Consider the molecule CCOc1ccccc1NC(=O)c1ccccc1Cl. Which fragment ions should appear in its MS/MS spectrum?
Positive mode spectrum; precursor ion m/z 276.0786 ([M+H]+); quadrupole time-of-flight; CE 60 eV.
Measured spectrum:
Mz = 111.0001, h = 100, assignment = C6H4Cl+
Mz = 75.0238, h = 22, assignment = C6H3+
Mz = 74.0163, h = 10, assignment = C6H2+
Mz = 84.9847, h = 3
